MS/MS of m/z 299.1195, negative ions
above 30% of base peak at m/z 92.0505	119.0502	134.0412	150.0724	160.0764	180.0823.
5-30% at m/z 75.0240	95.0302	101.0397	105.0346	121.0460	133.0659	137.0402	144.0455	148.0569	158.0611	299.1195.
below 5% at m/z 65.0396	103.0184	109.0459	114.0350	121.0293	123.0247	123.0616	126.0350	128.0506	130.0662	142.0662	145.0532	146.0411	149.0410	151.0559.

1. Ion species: [M-H]-
2. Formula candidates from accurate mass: C7H15F3N8O2 (-0.8 ppm), C17H17FN2O2 (-2.1 ppm), C12H20N4O3S (+3.9 ppm), C19H21ClO (-4.4 ppm); 19 CHNOPSFCl formulas within 5 ppm
3. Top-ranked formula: C17H17FN2O2
4. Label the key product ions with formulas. 160.0764 C10H10NO-; 150.0724 C9H9FN-; 148.0569 C9H7FN-; 134.0412 C8H5FN-; 119.0502 C8H7O-; 105.0346 C7H5O-; 95.0302 C6H4F-; 92.0505 C6H6N-
5. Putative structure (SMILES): O=C(Nc1ccccc1)N1CCOC(c2ccc(F)cc2)C1
6. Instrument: Orbitrap ID-X, MSn scans merged into one pseudo-MS2
7. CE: stepped or merged NCE 20/30/40/60
